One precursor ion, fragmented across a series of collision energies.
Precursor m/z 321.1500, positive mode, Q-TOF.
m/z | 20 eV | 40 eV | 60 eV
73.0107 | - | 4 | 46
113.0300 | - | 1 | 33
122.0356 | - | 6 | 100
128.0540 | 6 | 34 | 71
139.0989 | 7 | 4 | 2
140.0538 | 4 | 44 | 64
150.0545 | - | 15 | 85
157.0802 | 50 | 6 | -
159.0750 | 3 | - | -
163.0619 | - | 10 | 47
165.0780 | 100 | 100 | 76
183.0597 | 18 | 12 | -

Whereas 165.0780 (C7H9N4O+) is the most intense fragment under gentle conditions, 122.0356 (C5H4N3O+) prevails under harsh ones.
What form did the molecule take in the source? [M+H]+. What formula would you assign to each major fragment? 183.0597 C8H11N2OS+; 165.0780 C7H9N4O+; 163.0619 C7H7N4O+; 157.0802 C7H13N2S+; 150.0545 C6H6N4O+; 140.0538 C7H10NS+; 128.0540 C6H10NS+; 122.0356 C5H4N3O+. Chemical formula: C14H20N6OS. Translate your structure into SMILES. Cc1cnc(C(C)CNC(=O)Nc2cnc(N(C)C)nc2)s1. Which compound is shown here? 1-[2-(dimethylamino)pyrimidin-5-yl]-3-[2-(5-methyl-1,3-thiazol-2-yl)propyl]urea.
